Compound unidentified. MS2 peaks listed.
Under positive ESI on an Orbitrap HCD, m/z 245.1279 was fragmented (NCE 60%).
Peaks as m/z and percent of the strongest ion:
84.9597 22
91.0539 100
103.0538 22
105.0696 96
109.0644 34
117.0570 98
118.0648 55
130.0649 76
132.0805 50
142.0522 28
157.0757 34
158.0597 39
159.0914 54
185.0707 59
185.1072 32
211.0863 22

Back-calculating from [M+H]+, 245.1279 - 1.0073 yields a neutral mass of 244.1206 Da.
Exam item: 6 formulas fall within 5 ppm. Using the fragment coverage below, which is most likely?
C14H16N2O2 -2.3 ppm, 95%
C6H18ClFN6O -3.4 ppm, 40%
C7H13FN8O +4.0 ppm, 95%
Parsimony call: C14H16N2O2 (-2.3 ppm, RDBE 8) beats C7H13FN8O, which covers the fragments equally but needs more heteroatom kinds.
Assigned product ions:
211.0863 C13H11N2O+, loss of CH6O
185.1072 C12H13N2+, loss of C2H4O2
185.0707 C11H9N2O+, loss of C3H8O
159.0914 C10H11N2+, loss of C4H6O2
157.0757 C10H9N2+, loss of C4H8O2
142.0522 C9H6N2+, loss of C5H11O2
91.0539 C7H7+, loss of C7H10N2O2
Substructures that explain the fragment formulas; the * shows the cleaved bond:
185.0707 *C(=O)c1cnn(-c2ccc(C)cc2)c1*
159.0914 *c1cnn(-c2ccc(C)cc2)c1*
157.0757 *c1cnn(-c2ccc(C)cc2)c1*
91.0539 *c1ccc(C)cc1
On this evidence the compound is 1-(4-methylphenyl)-5-(propan-2-yl)-1H-pyrazole-4-carboxylic acid (C14H16N2O2), SMILES Cc1ccc(-n2ncc(C(=O)O)c2C(C)C)cc1.
